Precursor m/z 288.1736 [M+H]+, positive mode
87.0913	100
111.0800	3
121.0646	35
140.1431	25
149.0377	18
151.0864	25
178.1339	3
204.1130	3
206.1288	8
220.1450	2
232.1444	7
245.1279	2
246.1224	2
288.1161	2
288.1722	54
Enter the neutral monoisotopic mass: 287.1667. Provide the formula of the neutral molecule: C13H25N3O2S. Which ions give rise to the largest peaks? 149.0377 C4H9N2O2S+, 140.1431 C9H18N+, 87.0913 C4H11N2+. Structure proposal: O=S(=O)(N1CCNCC1)N1CCCCC1C1CCC1. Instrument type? Orbitrap ID-X. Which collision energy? 20% (normalized).
